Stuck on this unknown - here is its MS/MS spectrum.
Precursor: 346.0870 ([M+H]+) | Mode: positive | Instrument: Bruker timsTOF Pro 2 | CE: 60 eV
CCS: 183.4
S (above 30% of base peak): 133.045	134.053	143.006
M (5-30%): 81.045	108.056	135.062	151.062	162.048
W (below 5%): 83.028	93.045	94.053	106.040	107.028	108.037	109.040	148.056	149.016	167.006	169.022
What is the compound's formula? C16H13ClFN5O
Assigned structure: CNc1cc(-c2noc(C3CC3c3c(F)cccc3Cl)n2)ncn1
